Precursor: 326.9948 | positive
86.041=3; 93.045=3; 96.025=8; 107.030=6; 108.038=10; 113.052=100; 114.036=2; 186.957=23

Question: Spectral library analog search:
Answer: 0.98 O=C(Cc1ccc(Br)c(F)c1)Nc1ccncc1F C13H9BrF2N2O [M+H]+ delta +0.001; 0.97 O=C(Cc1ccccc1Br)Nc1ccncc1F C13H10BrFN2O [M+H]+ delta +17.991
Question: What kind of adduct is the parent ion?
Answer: [M+H]+
Question: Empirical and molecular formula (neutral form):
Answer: C13H9BrF2N2O
Question: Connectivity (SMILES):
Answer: O=C(Cc1cc(Br)ccc1F)Nc1ccncc1F
Question: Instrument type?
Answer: Bruker timsTOF Pro 2
Question: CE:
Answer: 60 eV
Question: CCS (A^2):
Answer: 165.7
